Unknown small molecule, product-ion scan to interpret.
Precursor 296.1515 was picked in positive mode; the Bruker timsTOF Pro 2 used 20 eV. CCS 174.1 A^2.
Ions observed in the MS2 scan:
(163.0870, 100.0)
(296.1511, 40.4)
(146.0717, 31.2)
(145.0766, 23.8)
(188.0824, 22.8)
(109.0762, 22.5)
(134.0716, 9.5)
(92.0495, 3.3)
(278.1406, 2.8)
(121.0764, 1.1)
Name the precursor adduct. [M+H]+. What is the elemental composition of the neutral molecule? C16H17N5O. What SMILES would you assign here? c1cc(C#N)c(NCCC(=O)NCc2ccccn2)nc1C.
